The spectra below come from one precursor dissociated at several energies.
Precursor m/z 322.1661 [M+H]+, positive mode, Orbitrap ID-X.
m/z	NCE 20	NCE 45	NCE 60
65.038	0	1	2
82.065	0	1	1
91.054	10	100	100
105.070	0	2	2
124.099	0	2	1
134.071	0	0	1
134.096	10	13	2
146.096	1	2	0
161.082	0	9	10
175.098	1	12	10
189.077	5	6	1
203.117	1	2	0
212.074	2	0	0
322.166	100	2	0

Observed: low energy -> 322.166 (C18H20N5O+) base peak; high energy -> 91.054 (C7H7+) base peak.
Question: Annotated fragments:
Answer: 175.098 C9H11N4+; 161.082 C8H9N4+; 134.096 C9H12N+; 91.054 C7H7+
Question: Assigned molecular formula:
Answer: C18H19N5O
Question: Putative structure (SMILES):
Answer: Cn1c(N2CCN(Cc3ccccc3)C(=O)C2)nc2cccnc21
